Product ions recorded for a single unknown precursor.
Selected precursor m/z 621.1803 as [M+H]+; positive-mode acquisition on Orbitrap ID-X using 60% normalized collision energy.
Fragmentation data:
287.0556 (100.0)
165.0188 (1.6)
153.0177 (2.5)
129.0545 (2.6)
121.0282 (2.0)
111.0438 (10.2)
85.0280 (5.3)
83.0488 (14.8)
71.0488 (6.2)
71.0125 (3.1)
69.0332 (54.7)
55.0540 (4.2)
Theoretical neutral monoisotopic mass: 620.1741
Molecular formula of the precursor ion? C29H33O15+
Peak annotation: 287.0556 C15H11O6+; 111.0438 C6H7O2+; 85.0280 C4H5O2+; 83.0488 C5H7O+; 71.0488 C4H7O+; 71.0125 C3H3O2+; 69.0332 C4H5O+; 55.0540 C4H7+
Single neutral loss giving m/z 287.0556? C14H22O9
Which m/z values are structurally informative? 153.0177 = flavonoid A-ring RDA ion (1,3A+)
Formula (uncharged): C29H32O15
List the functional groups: ester, phenol, alcohol, glycoside, benzene ring
Identify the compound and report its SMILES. CC(=O)OC1C(C)OC(Oc2c(-c3ccc(O)cc3)oc3cc(OC4OC(C)C(O)C(O)C4O)cc(O)c3c2=O)C(O)C1O
